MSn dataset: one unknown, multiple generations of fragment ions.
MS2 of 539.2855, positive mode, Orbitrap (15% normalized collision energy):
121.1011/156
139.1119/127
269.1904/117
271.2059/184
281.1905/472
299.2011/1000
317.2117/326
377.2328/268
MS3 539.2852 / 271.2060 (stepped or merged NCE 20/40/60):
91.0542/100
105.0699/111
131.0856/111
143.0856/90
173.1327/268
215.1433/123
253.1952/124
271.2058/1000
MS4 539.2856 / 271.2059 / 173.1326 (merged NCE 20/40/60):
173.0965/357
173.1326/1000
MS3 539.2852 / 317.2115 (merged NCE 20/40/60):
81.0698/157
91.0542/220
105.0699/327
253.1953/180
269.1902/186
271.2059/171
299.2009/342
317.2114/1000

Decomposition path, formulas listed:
C28H43O10+, minus C9H16O9 gives C19H27O+
C28H43O10+, minus C8H14O7 gives C20H29O3+
{"adduct": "[M+H]+", "formula": "C28H42O10", "smiles": "CC(=O)OC12CC(C)C(O)C1C=C(COC1OC(CO)C(O)C(O)C1O)CCC1C(C=C(C)C2=O)C1(C)C"}
